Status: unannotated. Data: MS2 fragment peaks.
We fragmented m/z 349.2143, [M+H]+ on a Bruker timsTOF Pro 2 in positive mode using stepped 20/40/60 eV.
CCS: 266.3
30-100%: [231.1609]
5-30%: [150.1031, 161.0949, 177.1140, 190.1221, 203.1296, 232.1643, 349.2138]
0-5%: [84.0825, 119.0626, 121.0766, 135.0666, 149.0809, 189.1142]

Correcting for [M+H]+, the parent compound comes out at 349.2143 - 1.0073 = 348.2070 Da.
10 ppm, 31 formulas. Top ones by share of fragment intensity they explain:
C17H25FN6O -1.0 ppm, 90%
C20H24N6 +2.2 ppm, 90%
C19H29ClN4 -3.0 ppm, 91%
C19H28N2O4 +6.1 ppm, 66%
C17H28N6S -7.4 ppm, 90%
Equal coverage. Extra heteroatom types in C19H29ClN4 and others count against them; C20H24N6 stands (+2.2 ppm, RDBE 12).
Observed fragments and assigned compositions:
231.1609 C13H19N4+, loss of C7H6N2
203.1296 C11H15N4+, loss of C9H10N2
190.1221 C10H14N4+, loss of C10H11N2
177.1140 C9H13N4+, loss of C11H12N2
161.0949 C9H11N3+, loss of C11H14N3
150.1031 C8H12N3+, loss of C12H13N3
Substructures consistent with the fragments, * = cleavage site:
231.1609 *CC1CCCN1c1cc(NCC2CC2)ncn1
203.1296 *CCCN(*)c1cc(NCC2CC2)ncn1
161.0949 *CC1CCCN1c1cc(*)ncn1
150.1031 *c1cc(NCC2CC2)ncn1
Pretty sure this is c1ccc2c(c1)ncn2CC1CCCN1c1cc(NCC2CC2)ncn1 - formula checks out as C20H24N6.
